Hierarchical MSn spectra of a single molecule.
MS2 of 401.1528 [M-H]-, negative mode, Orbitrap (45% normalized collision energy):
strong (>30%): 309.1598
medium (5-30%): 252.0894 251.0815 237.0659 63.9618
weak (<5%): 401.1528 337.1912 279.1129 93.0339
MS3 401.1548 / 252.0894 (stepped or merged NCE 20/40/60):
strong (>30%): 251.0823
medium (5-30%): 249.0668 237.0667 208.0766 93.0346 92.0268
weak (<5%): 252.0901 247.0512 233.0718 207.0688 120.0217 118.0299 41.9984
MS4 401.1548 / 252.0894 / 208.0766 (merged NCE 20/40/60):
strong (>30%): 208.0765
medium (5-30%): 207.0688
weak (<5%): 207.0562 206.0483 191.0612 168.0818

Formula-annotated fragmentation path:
C21H25N2O4S-, minus C6H13O2S gives C15H12N2O2-, minus CH2NO gives C14H10NO-
Q: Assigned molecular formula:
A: C21H26N2O4S
Q: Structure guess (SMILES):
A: C1CCN(c2ccc(C)c(NC(=O)c3ccc(OCCCC)cc3)c2)S1(=O)=O
